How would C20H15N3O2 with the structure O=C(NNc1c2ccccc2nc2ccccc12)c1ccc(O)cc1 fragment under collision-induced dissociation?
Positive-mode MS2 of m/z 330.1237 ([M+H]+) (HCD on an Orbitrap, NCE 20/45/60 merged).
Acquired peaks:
Weak:
121.0646 / 135.0550 [C7H7N2O+] / 184.0756 / 210.1028 [C13H12N3+] / 312.1134 [C20H14N3O+]
Medium:
121.0282 [C7H5O2+] / 166.0652 / 192.0682 [C13H8N2+] / 195.0917 [C13H11N2+]
Strong:
193.0760 [C13H9N2+] / 194.0839 [C13H10N2+] / 330.1233 [C20H16N3O2+]
